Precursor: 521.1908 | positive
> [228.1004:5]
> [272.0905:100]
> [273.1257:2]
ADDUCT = [2M+Na]+
NEUTRAL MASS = 249.1001
FORMULA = C13H15NO4
PRECURSOR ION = C26H30N2NaO8+
GROUPS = carboxylic acid, amide, methoxy, benzene ring
SMILES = C(=O)(O)CC1(NC(=O)c2cccc(OC)c2)CC1
INSTRUMENT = Bruker timsTOF Pro 2
COLLISION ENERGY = 40 eV
CCS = 223.4
